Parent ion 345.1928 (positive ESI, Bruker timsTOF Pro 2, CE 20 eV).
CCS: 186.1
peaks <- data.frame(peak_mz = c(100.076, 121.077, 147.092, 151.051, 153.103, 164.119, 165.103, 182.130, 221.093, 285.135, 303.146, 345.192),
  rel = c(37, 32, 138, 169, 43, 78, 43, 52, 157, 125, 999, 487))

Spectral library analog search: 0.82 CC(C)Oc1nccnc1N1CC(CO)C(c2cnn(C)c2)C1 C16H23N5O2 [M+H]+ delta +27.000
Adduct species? [M+H]+
Which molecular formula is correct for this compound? C18H24N4O3
Note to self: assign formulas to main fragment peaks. 303.146 C15H19N4O3+; 285.135 C15H17N4O2+; 221.093 C11H13N2O3+; 151.051 C7H7N2O2+; 147.092 C9H11N2+
2D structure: CC(C)Oc1cccnc1C(=O)N1CC(CO)C(c2cnn(C)c2)C1
